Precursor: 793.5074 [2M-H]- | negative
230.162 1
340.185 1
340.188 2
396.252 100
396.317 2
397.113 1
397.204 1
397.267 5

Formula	C21H31N7O
Groups	amide, pyridine, pyrazole
Smiles	Cc1nn(C(C)(C)C)c2nc(C(C)C)cc(C(=O)Nc3ncnn3C(C)(C)C)c12
Instrument	Bruker timsTOF Pro 2
Collision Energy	20/40/60 eV combined
Ccs	282.4
